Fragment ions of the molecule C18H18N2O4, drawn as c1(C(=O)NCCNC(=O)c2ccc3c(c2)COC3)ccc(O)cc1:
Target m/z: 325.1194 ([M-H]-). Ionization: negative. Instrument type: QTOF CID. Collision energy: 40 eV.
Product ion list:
strong (>30%): 93.035 [C6H5O-] 119.050 [C8H7O-] 205.099 [C11H13N2O2-]
medium (5-30%): 85.041 [C3H5N2O-] 118.030 [C7H4NO-] 132.046 [C8H6NO-] 136.039 [C7H6NO2-] 162.056 [C9H8NO2-]
